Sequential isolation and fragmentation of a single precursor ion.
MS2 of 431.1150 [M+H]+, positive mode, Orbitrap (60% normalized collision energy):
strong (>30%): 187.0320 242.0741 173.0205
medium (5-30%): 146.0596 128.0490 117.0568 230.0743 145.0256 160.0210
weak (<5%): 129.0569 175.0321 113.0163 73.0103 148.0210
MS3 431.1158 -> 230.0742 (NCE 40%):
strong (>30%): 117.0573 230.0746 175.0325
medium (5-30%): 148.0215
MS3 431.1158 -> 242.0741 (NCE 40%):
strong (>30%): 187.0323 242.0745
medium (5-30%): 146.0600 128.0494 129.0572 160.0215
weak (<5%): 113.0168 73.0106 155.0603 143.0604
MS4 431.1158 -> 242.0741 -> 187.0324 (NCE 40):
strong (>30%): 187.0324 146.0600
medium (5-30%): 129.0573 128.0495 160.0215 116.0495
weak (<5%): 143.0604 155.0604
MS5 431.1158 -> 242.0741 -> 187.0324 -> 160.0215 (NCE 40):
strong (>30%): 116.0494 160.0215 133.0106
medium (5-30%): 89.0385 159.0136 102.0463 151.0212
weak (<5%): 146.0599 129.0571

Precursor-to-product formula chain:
C21H18F3N4OS+ -(C9H6F3NO)-> C12H12N3S+
C21H18F3N4OS+ -(C8H6F3NO)-> C13H12N3S+ -(C3H5N)-> C10H7N2S+ -(CHN)-> C9H6NS+
Q: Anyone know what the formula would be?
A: C21H17F3N4OS
Q: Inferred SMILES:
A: CCc1nn2c(CNC(=O)c3ccc(C(F)(F)F)cc3)c(-c3ccccc3)nc2s1
Q: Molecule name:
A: N-({2-ETHYL-6-PHENYLIMIDAZO[2,1-B][1,3,4]THIADIAZOL-5-YL}METHYL)-4-(TRIFLUOROMETHYL)BENZAMIDE
